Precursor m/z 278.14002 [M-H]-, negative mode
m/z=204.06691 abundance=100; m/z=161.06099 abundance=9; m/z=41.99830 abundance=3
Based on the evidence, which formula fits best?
C15H21NO4
Product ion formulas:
204.06691 C11H10NO3-, 161.06099 C10H9O2-, 41.99830 CNO-
Substructure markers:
41.99830 = cyanate
Propose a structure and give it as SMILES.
Cc1cccc(CC(NC(=O)OC(C)(C)C)C(=O)O)c1
MS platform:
Orbitrap ID-X
Which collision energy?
NCE 15
